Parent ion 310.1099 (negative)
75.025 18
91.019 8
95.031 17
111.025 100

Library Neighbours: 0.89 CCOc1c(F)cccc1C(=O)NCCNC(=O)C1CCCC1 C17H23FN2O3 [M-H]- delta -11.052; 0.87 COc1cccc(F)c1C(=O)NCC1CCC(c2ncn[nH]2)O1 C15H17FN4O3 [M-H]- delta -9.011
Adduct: [M-H]-
Neutral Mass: 311.1169
Formula: C15H18FNO5
Smiles: CCOc1c(F)cccc1C(=O)N1CCOC(CC(=O)O)C1
Name: 2-[4-(2-ethoxy-3-fluorobenzoyl)morpholin-2-yl]acetic acid
Instrument: Bruker timsTOF Pro 2
Collision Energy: 60 eV
Ccs: 171.3
